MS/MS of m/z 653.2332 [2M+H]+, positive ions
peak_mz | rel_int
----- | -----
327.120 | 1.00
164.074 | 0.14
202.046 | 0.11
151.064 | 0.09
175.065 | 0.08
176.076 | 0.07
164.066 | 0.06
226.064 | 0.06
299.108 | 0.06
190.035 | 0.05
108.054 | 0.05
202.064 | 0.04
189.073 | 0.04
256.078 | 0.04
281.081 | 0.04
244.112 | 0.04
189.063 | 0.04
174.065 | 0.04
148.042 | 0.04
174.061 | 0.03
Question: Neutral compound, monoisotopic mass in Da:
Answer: 326.1127
Question: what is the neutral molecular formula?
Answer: C15H14N6O3
Question: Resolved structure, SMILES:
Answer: Cn1cc(NC(=O)c2cn(-c3ccc4c(c3)OCCO4)nn2)cn1
Question: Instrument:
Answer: Bruker timsTOF Pro 2
Question: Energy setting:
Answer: 20/40/60 eV combined
Question: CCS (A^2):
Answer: 284.2
